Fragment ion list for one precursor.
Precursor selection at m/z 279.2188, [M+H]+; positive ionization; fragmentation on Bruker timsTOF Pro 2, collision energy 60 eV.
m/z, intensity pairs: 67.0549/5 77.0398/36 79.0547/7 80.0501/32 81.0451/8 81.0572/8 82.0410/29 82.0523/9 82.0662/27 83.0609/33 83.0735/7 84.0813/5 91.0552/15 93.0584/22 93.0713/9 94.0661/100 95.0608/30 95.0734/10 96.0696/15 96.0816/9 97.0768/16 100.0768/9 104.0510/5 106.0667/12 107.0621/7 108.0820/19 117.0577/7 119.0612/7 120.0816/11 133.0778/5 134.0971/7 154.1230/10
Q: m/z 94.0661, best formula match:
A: C6H8N+
Q: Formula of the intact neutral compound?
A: C15H26N4O
Q: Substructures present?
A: tertiary amine; morpholine
Q: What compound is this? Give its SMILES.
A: CC1CN(Cc2cn(C(C)(C)C)nn2)CC(C2CC2)O1
